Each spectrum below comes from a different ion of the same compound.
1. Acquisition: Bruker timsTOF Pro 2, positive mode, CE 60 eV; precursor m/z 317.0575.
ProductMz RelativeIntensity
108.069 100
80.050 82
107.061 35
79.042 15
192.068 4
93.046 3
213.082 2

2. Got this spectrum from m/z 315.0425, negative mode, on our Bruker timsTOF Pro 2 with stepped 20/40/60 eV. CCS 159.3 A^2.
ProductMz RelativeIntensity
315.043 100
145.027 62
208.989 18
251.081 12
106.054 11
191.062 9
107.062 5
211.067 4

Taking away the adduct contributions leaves 316.0502 from 317.0575 as [M+H]+, 316.0498 from 315.0425 as [M-H]-.
So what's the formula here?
C13H11F3N2O2S
Write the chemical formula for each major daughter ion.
from the [M-H]- precursor, 208.989 C7H4F3O2S-; 145.027 C7H4F3-; 107.062 C6H7N2-; 106.054 C6H6N2-
Please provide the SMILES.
Cc1ccncc1NS(=O)(=O)c1ccccc1C(F)(F)F
